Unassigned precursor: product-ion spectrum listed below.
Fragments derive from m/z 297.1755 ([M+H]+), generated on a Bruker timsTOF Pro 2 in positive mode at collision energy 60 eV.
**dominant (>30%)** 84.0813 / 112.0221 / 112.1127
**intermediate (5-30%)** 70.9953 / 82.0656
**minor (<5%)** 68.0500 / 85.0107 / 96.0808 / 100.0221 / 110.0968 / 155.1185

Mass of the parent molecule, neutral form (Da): 296.1671
Identify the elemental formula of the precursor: C14H25N4OS+
Fragment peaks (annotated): 155.1185 C8H15N2O+, 112.1127 C7H14N+, 112.0221 C5H6NS+, 110.0968 C7H12N+, 84.0813 C5H10N+, 82.0656 C5H8N+
Q: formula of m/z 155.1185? C8H15N2O+
Seeing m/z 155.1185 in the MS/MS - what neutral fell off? C6H10N2S
What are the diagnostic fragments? 84.0813 = tetrahydropyridinium (piperidine type)
Molecular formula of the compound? C14H24N4OS
What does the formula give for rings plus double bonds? 5
Key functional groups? tertiary amine; urea; piperidine; thiazole
Translate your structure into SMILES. CCN1CCCC(NC(=O)N(C)Cc2cnc(C)s2)C1
